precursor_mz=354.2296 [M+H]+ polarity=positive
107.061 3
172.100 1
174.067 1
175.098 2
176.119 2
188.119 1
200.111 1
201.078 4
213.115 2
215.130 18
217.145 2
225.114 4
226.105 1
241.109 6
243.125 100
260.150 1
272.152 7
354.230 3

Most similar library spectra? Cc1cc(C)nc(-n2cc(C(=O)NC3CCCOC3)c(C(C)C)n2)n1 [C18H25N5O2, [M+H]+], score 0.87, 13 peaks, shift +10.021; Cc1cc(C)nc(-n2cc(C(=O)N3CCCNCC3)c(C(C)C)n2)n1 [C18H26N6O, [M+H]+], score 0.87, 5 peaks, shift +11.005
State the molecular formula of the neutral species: C20H27N5O
What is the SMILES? Cc1cc(C)nc(-n2cc(C(=O)N3CC4C(C3)C4(C)C)c(C(C)C)n2)n1
Which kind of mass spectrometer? Bruker timsTOF Pro 2
Energy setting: 40 eV
Collision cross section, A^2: 191.9
